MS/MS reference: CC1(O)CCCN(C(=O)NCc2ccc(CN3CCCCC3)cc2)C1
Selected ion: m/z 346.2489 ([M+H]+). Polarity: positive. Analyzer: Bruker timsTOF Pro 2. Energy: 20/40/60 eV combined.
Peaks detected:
intense (above 30% of base peak)	98.097 [C6H12N+]; 346.250 [C20H32N3O2+]
moderate (5-30%)	91.055 [C7H7+]; 96.081 [C6H10N+]; 243.150 [C15H19N2O+]; 261.161 [C15H21N2O2+]
faint (below 5%)	124.076 [C7H10NO+]; 152.095 [C8H12N2O+]
Collision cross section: 176.1
